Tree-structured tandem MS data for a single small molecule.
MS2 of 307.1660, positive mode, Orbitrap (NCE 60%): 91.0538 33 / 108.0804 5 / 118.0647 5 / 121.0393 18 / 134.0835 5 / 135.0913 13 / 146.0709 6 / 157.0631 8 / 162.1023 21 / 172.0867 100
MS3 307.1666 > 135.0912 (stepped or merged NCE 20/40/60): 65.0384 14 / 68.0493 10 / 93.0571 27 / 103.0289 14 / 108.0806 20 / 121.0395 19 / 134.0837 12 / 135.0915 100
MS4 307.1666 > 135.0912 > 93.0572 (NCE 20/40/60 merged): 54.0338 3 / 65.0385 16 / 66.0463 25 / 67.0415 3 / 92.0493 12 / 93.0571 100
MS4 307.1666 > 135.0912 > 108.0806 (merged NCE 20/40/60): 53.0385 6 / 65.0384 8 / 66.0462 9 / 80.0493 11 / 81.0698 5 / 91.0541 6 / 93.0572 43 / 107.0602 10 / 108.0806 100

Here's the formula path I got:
C17H19N6+ -(C9H8N4)-> C8H11N2+ -(C2H4N)-> C6H7N+
C17H19N6+ -(C9H8N4)-> C8H11N2+ -(CHN)-> C7H10N+
1. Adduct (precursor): [M+H]+
2. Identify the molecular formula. C17H18N6
3. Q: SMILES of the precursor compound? N#Cc1ccnc(N2CCN(c3cc(C4CC4)ncn3)CC2)c1
4. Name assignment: 2-[4-(6-Cyclopropylpyrimidin-4-yl)piperazin-1-yl]pyridine-4-carbonitrile
